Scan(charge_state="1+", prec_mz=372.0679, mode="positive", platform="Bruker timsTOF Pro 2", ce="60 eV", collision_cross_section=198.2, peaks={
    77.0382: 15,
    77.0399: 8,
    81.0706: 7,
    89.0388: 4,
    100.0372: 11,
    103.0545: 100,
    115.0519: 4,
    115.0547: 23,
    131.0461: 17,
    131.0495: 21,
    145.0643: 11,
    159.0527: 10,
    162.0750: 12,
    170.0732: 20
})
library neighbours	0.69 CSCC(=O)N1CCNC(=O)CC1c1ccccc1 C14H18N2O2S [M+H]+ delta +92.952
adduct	[M+Na]+
formula	C17H16FNO4S
precursor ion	C17H16FNNaO4S+
fragments	145.0643 C10H9O+; 131.0495 C9H7O+; 131.0461 C7H8NaO+; 115.0547 C9H7+; 103.0545 C8H7+; 89.0388 C7H5+; 81.0706 C6H9+; 77.0382 C6H5+
name	N-(3-fluoro-4-methanesulfonylphenyl)-3,4-dihydro-2H-1-benzopyran-3-carboxamide
smiles	CS(=O)(=O)c1ccc(NC(=O)C2COc3ccccc3C2)cc1F
